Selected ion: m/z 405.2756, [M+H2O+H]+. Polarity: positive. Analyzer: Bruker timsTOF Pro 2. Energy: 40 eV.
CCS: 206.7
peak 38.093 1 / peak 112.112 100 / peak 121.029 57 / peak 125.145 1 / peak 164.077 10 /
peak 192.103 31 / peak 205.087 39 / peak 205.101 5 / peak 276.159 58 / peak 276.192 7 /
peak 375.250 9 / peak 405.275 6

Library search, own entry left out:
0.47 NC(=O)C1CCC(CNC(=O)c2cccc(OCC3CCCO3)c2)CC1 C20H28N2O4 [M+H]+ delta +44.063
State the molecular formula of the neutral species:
C23H34N2O3
Detected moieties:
amide, tertiary amine, benzene ring, piperidine
Compound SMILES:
CN1CCC2(CCC(NC(=O)c3ccc(OC4CCOCC4)cc3)CC2)CC1
